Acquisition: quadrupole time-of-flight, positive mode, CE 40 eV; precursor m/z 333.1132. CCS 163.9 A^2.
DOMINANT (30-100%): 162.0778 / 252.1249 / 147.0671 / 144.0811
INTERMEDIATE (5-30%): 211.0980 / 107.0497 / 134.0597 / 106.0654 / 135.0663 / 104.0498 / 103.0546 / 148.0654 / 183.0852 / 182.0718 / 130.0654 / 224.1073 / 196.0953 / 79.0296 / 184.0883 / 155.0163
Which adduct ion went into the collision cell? [M+H]+
Neutral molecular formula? C14H16N6O2S
Annotation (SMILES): Cc1nc2ccc(NCCc3ccc(S(N)(=O)=O)cc3)nn2n1
